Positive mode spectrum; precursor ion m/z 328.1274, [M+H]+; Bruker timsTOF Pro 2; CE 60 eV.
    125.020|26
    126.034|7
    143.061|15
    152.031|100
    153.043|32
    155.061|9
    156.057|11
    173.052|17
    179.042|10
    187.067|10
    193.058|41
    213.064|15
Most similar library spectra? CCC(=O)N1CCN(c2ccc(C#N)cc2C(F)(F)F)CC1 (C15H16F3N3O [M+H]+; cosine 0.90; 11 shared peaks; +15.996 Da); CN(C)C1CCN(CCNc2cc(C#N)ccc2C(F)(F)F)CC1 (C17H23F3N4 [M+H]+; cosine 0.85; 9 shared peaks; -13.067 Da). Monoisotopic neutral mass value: 327.1195. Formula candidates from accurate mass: C8H16F3N9S (-0.1 ppm), C15H16F3N3O2 (+2.0 ppm), C11H18N7O3P (-2.3 ppm), C10H17N9O2S (-7.5 ppm), C14H18FN3O5 (-8.9 ppm); 51 CHNOPSFCl formulas within 10 ppm. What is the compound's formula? C15H16F3N3O2. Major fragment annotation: 213.064 C10H8F3N2+, 187.067 C11H8FN2+, 179.042 C9H5F2N2+, 155.061 C10H7N2+, 126.034 C9H4N+, 125.020 C7H3F2+. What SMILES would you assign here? c1(C#N)cc(N2CCN(C(=O)OCC)CC2)ccc1C(F)(F)F.
